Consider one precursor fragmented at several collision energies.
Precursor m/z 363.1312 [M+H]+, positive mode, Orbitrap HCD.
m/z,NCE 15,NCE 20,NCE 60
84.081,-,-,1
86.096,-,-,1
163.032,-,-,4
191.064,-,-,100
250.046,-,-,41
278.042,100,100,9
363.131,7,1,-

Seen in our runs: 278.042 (C12H12N3OS2+) tops the low-energy scan, 191.064 (C10H11N2S+) tops the high-energy scan.
FRAGMENTS: 278.042 C12H12N3OS2+, 250.046 C11H12N3S2+, 191.064 C10H11N2S+
FORMULA: C17H22N4OS2
NAME: 2-[(4-amino-5,6,7,8-tetrahydro-[1]benzothiolo[2,3-d]pyrimidin-2-yl)sulfanyl]-1-piperidin-1-ylethanone
SMILES: Nc1nc(SCC(=O)N2CCCCC2)nc2sc3c(c12)CCCC3
